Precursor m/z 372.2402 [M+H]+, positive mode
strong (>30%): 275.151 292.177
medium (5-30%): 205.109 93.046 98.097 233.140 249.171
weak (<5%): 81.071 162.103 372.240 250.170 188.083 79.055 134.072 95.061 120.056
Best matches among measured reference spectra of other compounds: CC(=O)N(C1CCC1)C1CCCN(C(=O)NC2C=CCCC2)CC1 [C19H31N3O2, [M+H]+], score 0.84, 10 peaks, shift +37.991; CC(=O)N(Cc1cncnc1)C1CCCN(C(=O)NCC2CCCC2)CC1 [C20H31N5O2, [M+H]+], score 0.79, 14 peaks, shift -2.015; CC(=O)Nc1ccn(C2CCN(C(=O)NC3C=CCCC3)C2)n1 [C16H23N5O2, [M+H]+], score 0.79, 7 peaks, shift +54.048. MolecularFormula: C20H29N5O2. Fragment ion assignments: 292.177 C14H22N5O2+, 275.151 C14H19N4O2+, 205.109 C10H13N4O+, 98.097 C6H12N+, 93.046 C5H5N2+. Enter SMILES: CC(=O)N(Cc1cncnc1)C1CCCN(C(=O)NC2C=CCCC2)CC1. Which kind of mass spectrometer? Bruker timsTOF Pro 2. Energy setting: stepped 20/40/60 eV. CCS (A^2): 193.4.
